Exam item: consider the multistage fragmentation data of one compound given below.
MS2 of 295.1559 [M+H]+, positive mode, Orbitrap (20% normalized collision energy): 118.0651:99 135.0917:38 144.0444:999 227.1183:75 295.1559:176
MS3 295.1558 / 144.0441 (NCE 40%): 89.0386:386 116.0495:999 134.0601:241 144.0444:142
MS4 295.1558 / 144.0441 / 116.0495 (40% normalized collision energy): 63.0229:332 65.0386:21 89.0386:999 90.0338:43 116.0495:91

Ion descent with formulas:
C17H19N4O+, minus C8H13N3 gives C9H6NO+, minus CO gives C8H6N+
Molecular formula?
C17H18N4O
Any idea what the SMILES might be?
O=C(NC1CC(Cn2cccn2)C1)c1cc2ccccn2c1
